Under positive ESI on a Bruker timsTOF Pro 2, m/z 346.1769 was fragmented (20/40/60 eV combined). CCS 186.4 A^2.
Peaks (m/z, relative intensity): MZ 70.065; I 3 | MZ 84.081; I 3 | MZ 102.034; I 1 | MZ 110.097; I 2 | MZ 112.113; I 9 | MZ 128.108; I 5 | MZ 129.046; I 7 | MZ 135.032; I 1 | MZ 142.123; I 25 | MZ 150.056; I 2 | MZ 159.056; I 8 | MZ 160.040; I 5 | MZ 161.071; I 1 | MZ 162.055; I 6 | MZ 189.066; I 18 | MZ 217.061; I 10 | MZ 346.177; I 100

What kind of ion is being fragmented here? [M+H]+
Anyone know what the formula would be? C18H23N3O4
Propose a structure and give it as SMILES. COc1cccc2ncn(CC(=O)N3CC(C)OC(C)(C)C3)c(=O)c12
Exam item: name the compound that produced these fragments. 5-methoxy-3-[2-oxo-2-(2,2,6-trimethylmorpholin-4-yl)ethyl]-3,4-dihydroquinazolin-4-one
